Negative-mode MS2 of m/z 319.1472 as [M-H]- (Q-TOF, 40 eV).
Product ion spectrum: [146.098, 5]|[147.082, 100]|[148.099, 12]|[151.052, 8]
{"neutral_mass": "320.1536", "fragments": "151.052 C7H7N2O2-; 147.082 C10H11O-; 146.098 C10H12N-", "formula": "C17H21FN2O3", "rdbe": "8", "smiles": "NC(=O)C1CC(F)CN1C(=O)COc1ccc2c(c1)CCCC2"}
